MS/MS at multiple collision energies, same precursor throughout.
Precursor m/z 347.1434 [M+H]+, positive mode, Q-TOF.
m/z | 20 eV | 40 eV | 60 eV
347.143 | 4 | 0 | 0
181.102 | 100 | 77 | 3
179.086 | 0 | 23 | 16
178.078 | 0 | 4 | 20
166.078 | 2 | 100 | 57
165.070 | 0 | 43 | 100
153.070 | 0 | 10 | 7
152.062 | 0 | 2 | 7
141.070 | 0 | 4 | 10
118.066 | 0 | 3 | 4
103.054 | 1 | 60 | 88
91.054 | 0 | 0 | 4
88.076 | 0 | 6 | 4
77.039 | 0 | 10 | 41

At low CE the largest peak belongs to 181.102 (C14H13+); by high CE, 165.070 (C13H9+) is largest.
Q: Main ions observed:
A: 181.102 C14H13+, 179.086 C14H11+, 178.078 C14H10+, 166.078 C13H10+, 165.070 C13H9+, 103.054 C8H7+, 77.039 C6H5+
Q: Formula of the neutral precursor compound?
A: C18H22N2O3S
Q: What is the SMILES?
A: O=S(=O)(NCC(c1ccccc1)c1ccccc1)N1CCOCC1
Q: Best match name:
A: N-(2,2-diphenylethyl)morpholine-4-sulfonamide
